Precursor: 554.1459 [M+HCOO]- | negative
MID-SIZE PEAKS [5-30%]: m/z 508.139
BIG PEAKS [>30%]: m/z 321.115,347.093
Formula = C26H19F4N5O2
Precursor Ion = C27H20F4N5O4-
Fragments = 508.139 C26H18F4N5O2-
Smiles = Cc1cnc(-c2ccc(-c3ccc(NC(=O)Nc4cccc(C(F)(F)F)c4)cc3F)c3c2C(=O)NC3)[nH]1
Instrument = Orbitrap ID-X
Collision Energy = NCE 20%
